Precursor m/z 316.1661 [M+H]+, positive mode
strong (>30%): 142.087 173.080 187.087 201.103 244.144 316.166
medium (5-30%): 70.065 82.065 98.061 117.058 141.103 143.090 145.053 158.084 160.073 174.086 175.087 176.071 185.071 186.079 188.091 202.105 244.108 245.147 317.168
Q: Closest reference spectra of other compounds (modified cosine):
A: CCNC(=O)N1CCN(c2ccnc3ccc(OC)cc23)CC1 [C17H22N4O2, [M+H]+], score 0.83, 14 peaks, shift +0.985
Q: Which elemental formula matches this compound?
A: C17H21N3O3
Q: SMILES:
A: COCC(=O)N1CCN(c2ccnc3ccc(OC)cc23)CC1
Q: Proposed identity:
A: 2-methoxy-1-[4-(6-methoxyquinolin-4-yl)piperazin-1-yl]ethan-1-one
Q: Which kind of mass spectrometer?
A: Bruker timsTOF Pro 2
Q: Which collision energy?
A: 40 eV
Q: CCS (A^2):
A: 174.6
